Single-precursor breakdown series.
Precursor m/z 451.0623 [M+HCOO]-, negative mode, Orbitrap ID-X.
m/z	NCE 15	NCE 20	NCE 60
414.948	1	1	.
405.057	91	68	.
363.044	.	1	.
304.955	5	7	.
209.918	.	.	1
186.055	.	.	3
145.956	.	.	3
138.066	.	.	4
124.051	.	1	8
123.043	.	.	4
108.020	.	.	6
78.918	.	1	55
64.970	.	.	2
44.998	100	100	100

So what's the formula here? C17H19BrN4O3
Top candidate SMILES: C1CN(C(=O)c2cc(OC)ccc2Br)CC1n1cc(NC(C)=O)cn1
